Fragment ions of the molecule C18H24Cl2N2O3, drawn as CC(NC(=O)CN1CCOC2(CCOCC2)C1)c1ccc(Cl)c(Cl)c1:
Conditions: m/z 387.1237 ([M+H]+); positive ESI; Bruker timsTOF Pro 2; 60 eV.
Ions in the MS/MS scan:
strong, over 30%	137.0161 [C8H6Cl+], 172.9931 [C8H7Cl2+], 102.0471 [C8H6+]
medium, 5 to 30%	101.0391 [C8H5+], 125.0844 [C7H11NO+], 97.0653 [C6H9O+], 170.1183 [C9H16NO2+], 110.0610 [C6H8NO+]
weak, up to 5%	74.0606 [C3H8NO+], 72.0445 [C3H6NO+], 82.0656 [C5H8N+], 77.0389 [C6H5+], 79.0546 [C6H7+], 75.0230 [C6H3+], 96.0812 [C6H10N+], 155.0951 [C8H13NO2+], 110.0962 [C7H12N+], 94.0658 [C6H8N+], 129.0463
Ion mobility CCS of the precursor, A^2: 192.6
